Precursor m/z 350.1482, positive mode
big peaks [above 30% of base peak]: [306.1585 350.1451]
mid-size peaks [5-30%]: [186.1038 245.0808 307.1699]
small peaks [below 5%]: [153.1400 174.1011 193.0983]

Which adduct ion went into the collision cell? [M+Na]+. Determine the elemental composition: C18H21N3O3. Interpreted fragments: 306.1585 C17H21N3NaO+; 186.1038 C11H12N3+. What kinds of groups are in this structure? carboxylic acid, lactam, benzene ring, pyrazole. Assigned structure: Cn1cc(C2C(C(=O)O)CCC(=O)N2CCc2ccccc2)cn1. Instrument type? Bruker timsTOF Pro 2. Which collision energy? 20 eV. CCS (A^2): 182.1.
